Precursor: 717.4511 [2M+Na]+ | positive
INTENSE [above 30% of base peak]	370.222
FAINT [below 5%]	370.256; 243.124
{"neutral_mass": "347.2321", "formula": "C18H29N5O2", "precursor_ion": "C36H58N10NaO4+", "fragments": "370.222 C18H29N5NaO2+", "rdbe": "7", "smiles": "CN(C(=O)C(C)(C)N1CCOCC1)C1CCCN(c2cccnn2)C1", "instrument": "Bruker timsTOF Pro 2", "collision_energy": "40 eV", "ccs": "259.3"}
